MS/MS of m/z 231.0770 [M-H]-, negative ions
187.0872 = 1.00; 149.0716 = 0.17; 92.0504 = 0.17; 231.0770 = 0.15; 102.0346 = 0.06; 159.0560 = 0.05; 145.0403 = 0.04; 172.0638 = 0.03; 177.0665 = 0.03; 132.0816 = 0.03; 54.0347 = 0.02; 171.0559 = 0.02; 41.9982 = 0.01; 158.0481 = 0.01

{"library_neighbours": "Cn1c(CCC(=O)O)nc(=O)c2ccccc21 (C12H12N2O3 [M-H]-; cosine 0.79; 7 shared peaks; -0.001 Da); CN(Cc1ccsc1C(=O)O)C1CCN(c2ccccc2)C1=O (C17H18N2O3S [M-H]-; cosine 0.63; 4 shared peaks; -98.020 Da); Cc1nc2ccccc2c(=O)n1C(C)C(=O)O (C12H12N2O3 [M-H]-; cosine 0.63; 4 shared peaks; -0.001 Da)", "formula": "C12H12N2O3", "fragments": "187.0872 C11H11N2O-, 159.0560 C9H7N2O-, 145.0403 C8H5N2O-", "smiles": "Cn1c(CCC(=O)O)nc2ccccc2c1=O", "instrument": "Orbitrap ID-X, MSn scans merged into one pseudo-MS2", "collision_energy": "stepped or merged NCE 20/30/40/60"}
